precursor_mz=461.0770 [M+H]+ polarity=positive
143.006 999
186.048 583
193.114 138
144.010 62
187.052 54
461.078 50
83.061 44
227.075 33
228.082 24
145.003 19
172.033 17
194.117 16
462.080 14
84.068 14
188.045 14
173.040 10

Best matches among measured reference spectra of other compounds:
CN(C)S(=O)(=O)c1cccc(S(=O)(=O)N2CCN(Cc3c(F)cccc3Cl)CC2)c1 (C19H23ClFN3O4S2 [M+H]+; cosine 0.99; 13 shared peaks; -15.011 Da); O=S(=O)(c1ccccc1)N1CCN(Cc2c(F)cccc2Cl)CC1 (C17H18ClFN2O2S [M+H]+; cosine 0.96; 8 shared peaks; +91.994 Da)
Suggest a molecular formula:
C19H22ClFN2O4S2
Write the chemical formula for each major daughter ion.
193.114 C11H14FN2+; 186.048 C9H10ClFN+; 143.006 C7H5ClF+
Compound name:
1-[(2-chloro-6-fluorophenyl)methyl]-4-(5-methanesulfonyl-2-methylbenzenesulfonyl)piperazine
Structure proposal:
Cc1ccc(S(C)(=O)=O)cc1S(=O)(=O)N1CCN(Cc2c(F)cccc2Cl)CC1
Which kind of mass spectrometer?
Bruker timsTOF Pro 2
Collision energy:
40 eV
Collision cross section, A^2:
200.8
